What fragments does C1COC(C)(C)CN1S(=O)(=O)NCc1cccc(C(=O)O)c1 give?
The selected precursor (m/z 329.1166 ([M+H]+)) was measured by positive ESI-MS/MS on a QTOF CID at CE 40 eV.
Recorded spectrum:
[77.0380: 5 C6H5+, 79.0542: 6 C6H7+, 84.0808: 49 C5H10N+, 91.0549: 6 C7H7+, 98.0968: 5 C6H12N+, 107.0496: 6 C7H7O+, 114.0913: 9 C6H12NO+, 115.0995: 13 C6H13NO+, 116.1074: 28 C6H14NO+, 119.0498: 11 C8H7O+, 135.0444: 100 C8H7O2+, 196.0062: 8 C8H6NO3S+]
Collision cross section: 165.9
